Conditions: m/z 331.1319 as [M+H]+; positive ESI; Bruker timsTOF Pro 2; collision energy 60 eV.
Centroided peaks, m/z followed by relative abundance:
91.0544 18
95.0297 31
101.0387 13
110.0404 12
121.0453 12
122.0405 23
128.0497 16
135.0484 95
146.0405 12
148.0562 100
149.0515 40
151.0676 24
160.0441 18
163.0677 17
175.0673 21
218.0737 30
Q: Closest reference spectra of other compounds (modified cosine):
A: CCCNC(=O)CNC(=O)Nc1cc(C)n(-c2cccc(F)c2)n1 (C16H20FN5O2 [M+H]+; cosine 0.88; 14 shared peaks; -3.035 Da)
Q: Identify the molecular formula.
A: C15H15FN6O2
Q: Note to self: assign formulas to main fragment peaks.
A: 218.0737 C11H9FN3O+; 175.0673 C10H8FN2+; 163.0677 C9H8FN2+; 160.0441 C9H5FN2+; 146.0405 C9H5FN+; 95.0297 C6H4F+
Q: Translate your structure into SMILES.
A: n1oc(C)nc1CNC(=O)Nc1cc(C)n(-c2cccc(F)c2)n1
